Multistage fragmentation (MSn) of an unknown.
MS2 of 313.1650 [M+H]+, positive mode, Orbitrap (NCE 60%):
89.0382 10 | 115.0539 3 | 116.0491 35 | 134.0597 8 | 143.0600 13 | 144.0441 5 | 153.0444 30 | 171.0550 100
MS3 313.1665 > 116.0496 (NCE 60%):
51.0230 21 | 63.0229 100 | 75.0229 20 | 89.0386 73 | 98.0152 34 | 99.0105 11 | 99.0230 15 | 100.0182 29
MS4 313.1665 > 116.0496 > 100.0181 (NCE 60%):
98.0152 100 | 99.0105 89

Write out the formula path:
C17H21N4O2+ -(C9H15N3O2)-> C8H6N+ -(CH4)-> C7H2N+
{"formula": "C17H20N4O2", "smiles": "CC(=O)N1CCC(NC(=O)c2ccccc2-c2cn[nH]c2)CC1"}
